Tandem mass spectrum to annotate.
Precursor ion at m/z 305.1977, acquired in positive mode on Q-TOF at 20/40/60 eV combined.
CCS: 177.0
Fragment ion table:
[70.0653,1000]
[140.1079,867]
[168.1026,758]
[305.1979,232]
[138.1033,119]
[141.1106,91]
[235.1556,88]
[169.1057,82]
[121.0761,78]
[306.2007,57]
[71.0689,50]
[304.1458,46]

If [M+H]+ is correct, the neutral compound is 305.1977 - 1.0073 = 304.1904 Da.
Formula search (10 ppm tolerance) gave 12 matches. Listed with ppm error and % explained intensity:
C16H24N4O2 +1.6 ppm, 90%
C14H29N2O3P -3.8 ppm, 88%
C9H21FN10O +6.7 ppm, 92%
C13H28N4O2S -9.4 ppm, 87%
Result: C16H24N4O2 (+1.6 ppm, RDBE 7). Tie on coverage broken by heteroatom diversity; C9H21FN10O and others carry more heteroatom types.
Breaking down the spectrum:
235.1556 C12H19N4O+, loss of C4H6O
168.1026 C9H14NO2+, loss of C7H11N3
140.1079 C8H14NO+, loss of C8H11N3O
138.1033 C7H12N3+, loss of C9H13NO2
121.0761 C7H9N2+, loss of C9H16N2O2
70.0653 C4H8N+, loss of C12H17N3O2; pyrrolinium (proline/pyrrolidine immonium)
For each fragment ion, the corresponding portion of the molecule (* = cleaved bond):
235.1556 *N1CCCC1C(=O)Nc1cnn2c1CCCC2
168.1026 *C(=O)C1CCCN1C(=O)C(C)C
140.1079 *C1CCCN1C(=O)C(C)C
138.1033 *Nc1cnn2c1CCCC2
Everything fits CC(C)C(=O)N1CCCC1C(=O)Nc1cnn2c1CCCC2, a C16H24N4O2 molecule.
